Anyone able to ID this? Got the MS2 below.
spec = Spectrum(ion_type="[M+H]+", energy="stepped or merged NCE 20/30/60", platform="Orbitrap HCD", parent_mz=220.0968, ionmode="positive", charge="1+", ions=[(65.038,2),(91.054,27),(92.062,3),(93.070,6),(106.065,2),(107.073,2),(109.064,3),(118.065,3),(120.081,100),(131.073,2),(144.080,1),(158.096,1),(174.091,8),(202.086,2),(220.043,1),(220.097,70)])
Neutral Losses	CH2O2 (formic acid (or H2O + CO)) to 174.091
Formula	C12H13NO3
Smiles	C(=O)(O)C1CC(=O)N(c2ccccc2C)C1
